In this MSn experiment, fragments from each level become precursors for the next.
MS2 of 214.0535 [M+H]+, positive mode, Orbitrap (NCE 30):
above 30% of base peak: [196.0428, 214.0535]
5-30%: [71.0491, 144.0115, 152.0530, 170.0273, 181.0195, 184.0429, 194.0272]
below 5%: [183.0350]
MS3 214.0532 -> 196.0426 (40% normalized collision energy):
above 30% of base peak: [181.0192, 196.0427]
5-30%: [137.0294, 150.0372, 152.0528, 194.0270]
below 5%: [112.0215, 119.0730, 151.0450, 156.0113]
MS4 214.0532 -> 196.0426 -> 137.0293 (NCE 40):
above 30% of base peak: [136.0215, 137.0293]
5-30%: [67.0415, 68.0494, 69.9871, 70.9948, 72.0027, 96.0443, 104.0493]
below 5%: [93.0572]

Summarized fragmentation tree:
C9H12NO3S+ -(H2O)-> C9H10NO2S+ -(C2H3O2)-> C7H7NS+
Question: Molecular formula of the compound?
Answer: C9H11NO3S
Question: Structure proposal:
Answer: Cc1nc(C2CCCO2)sc1C(=O)O
